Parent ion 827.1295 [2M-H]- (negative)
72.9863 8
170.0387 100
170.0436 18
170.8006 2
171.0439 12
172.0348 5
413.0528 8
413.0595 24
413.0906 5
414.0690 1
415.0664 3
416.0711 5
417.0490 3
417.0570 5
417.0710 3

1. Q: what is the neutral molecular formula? C17H20Cl2N4O2S
2. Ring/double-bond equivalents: 9
3. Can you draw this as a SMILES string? CC(C)(CNC(=O)Nc1nnc(C2CCCO2)s1)c1ccc(Cl)c(Cl)c1
4. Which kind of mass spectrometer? Bruker timsTOF Pro 2
5. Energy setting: 60 eV
6. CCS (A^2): 283.6
